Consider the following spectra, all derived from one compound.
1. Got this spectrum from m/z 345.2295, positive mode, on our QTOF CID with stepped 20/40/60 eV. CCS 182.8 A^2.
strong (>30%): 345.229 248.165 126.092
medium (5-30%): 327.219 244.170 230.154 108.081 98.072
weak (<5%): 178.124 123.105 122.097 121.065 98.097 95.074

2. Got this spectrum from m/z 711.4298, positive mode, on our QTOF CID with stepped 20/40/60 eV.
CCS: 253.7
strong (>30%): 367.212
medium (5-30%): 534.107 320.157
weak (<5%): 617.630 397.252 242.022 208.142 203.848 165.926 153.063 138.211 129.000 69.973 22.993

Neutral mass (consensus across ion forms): 344.2222 from 345.2295 as [M+H]+, 344.2203 from 711.4298 as [2M+Na]+
{"formula": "C19H28N4O2", "fragments": "from the [M+H]+ precursor, 327.219 C19H27N4O+; 248.165 C15H22NO2+; 244.170 C16H22NO+; 126.092 C7H12NO+; 98.072 C4H8N3+", "smiles": "CCc1cccc(OCCN2CCCC(O)(Cc3nncn3C)C2)c1"}
